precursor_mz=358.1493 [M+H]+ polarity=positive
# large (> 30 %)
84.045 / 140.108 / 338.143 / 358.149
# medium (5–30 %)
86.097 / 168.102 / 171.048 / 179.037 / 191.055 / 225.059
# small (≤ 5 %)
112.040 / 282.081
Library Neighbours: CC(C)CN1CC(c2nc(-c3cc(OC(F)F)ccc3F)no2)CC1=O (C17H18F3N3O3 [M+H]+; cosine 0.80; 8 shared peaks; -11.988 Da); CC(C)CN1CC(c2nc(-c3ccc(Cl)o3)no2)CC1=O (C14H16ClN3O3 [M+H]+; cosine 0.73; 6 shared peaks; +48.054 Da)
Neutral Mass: 357.1413
Candidate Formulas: C19H26Cl2FN (-1.7 ppm), C15H18F3N5O2 (+2.1 ppm), C14H23ClF3N3O2 (-3.0 ppm), C15H27ClF2NO2P (-4.4 ppm); 65 CHNOPSFCl formulas within 10 ppm
Formula: C15H18F3N5O2
Rdbe: 8
Smiles: CC(C)CN1CC(c2nc(-c3cn(C)nc3C(F)(F)F)no2)CC1=O
Instrument: Bruker timsTOF Pro 2
Collision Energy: 20/40/60 eV combined
Ccs: 180.0
